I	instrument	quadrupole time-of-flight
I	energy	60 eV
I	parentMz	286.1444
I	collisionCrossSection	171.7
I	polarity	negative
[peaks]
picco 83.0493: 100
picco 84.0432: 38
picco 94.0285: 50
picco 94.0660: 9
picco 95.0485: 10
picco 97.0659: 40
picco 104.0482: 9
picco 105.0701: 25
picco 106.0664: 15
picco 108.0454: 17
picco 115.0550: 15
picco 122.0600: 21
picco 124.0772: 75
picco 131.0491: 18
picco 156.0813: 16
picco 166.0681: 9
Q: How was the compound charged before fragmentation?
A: [M-H]-
Q: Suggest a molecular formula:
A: C17H21NO3
Q: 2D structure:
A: Cc1ccccc1C1CC(C)N(C(=O)C2(C(=O)O)CC2)C1
